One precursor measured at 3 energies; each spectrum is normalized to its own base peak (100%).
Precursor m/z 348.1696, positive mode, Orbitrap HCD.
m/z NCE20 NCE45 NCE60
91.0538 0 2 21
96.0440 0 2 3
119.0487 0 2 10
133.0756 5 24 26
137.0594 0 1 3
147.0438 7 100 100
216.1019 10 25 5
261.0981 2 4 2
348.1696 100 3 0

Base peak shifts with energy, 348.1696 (C21H22N3O2+) first, then 147.0438 (C9H7O2+) at the top of the ramp.
Which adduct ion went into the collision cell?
[M+H]+
For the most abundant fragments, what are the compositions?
216.1019 C13H14NO2+, 147.0438 C9H7O2+, 133.0756 C8H9N2+, 91.0538 C7H7+
Provide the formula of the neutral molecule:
C21H21N3O2
Elucidated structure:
CC(=O)c1ccc(C(=O)N2CCC(n3c(C)nc4ccccc43)C2)cc1
